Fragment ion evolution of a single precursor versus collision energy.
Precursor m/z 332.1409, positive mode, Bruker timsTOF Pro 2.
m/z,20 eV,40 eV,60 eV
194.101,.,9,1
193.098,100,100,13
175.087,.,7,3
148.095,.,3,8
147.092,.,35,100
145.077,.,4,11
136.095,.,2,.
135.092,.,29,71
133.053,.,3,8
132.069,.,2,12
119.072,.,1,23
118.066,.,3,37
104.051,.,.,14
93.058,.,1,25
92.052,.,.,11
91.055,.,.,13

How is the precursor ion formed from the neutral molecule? [M+H]+. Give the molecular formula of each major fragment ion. 147.092 C9H11N2+. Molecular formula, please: C17H18FN3O3. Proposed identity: N-(3-fluorophenyl)-2-{[3-(2-hydroxyacetamido)phenyl]amino}propanamide. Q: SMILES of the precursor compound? CC(Nc1cccc(NC(=O)CO)c1)C(=O)Nc1cccc(F)c1.
